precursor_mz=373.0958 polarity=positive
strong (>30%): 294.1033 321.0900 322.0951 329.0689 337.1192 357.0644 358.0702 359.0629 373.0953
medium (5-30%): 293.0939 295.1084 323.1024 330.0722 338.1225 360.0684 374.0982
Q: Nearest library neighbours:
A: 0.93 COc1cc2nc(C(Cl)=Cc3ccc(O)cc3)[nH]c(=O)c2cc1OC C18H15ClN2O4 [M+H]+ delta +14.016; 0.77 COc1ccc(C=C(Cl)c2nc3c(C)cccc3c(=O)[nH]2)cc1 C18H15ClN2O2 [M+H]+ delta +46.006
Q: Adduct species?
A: [M+H]+
Q: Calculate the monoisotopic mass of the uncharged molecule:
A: 372.0877
Q: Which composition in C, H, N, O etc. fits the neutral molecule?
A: C19H17ClN2O4
Q: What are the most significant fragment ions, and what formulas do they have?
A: 357.0644 C18H14ClN2O4+; 337.1192 C19H17N2O4+; 329.0689 C17H14ClN2O3+; 323.1024 C18H15N2O4+; 322.0951 C18H14N2O4+; 295.1084 C17H15N2O3+
Q: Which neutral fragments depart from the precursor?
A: ClH (hydrogen chloride) to 337.1192
Q: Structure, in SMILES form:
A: COc1cccc(C=C(Cl)c2nc3cc(OC)c(OC)cc3c(=O)[nH]2)c1
Q: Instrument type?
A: Bruker timsTOF Pro 2
Q: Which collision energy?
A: 40 eV
Q: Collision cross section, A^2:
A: 192.3
